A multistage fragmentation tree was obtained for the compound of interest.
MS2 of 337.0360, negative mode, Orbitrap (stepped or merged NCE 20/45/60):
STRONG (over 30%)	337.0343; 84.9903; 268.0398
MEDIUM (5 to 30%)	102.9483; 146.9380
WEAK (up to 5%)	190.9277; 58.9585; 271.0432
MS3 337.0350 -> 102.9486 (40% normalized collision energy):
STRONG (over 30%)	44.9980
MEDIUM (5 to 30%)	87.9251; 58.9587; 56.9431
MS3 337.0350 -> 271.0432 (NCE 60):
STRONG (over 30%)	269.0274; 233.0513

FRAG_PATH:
C16H9ClF3N2O- -(CF2O)-> C15H9ClFN2-
ADDUCT	[M-H]-
FORMULA	C16H10ClF3N2O
SMILES	FC(F)(F)Oc1ccc(Nc2ccc3cccc(Cl)c3n2)cc1
